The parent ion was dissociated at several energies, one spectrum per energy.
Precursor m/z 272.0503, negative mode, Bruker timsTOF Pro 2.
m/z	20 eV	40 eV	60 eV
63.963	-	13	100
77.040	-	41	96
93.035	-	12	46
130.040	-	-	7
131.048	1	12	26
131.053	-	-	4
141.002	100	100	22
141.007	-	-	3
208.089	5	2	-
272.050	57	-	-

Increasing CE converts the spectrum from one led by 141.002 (C6H5O2S-) to one led by 63.963 (O2S-).
1. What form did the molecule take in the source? [M-H]-
2. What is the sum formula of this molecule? C13H11N3O2S
3. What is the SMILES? O=S(=O)(Nc1cccc2[nH]cnc12)c1ccccc1
